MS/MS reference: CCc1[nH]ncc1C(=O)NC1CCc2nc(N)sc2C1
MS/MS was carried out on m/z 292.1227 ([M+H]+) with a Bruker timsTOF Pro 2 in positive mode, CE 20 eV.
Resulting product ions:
high [> 30 %] at m/z 123.056 [C6H7N2O+] 170.076 [C7H12N3S+].
mid [5–30 %] at m/z 153.048 [C7H9N2S+] 171.093.
low [≤ 5 %] at m/z 195.041.
